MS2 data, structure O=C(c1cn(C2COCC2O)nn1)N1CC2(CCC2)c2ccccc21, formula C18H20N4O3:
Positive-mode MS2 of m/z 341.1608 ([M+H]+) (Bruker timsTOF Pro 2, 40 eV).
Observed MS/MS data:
{"peak_list": [[170.0954,100,"C12H12N+"],[130.0658,56,"C9H8N+"],[156.0682,49],[171.0946,45],[182.0966,41],[167.0736,37,"C12H9N+"],[144.0815,36,"C10H10N+"],[199.0869,36]]}
